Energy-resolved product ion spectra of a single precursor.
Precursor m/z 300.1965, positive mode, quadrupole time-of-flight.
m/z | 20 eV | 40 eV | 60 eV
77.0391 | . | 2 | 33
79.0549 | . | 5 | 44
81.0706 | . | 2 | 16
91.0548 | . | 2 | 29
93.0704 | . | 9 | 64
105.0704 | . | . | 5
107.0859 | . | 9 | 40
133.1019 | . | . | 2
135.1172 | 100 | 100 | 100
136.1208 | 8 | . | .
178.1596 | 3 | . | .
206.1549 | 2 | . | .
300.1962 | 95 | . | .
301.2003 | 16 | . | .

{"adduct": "[M+H]+", "formula": "C19H25NO2", "smiles": "CC(Oc1ccccc1)C(=O)NC12CC3CC(CC(C3)C1)C2"}
